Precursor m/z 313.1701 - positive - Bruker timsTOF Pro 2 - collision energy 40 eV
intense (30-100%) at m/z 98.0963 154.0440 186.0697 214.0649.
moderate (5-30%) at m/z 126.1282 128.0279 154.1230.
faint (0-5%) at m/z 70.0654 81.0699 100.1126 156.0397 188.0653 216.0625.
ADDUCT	[M+H]+
NEUTRAL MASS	312.1620
PRECURSOR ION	C14H25N4O2S+
FRAGMENTS	186.0697 C7H12N3OS+, 154.0440 C6H8N3S+, 98.0963 C6H12N+
FORMULA	C14H24N4O2S
RDBE	5
GROUPS	amide, methoxy, thioether
SMILES	COCCn1cnnc1SC(C)C(=O)N1CCCCCC1
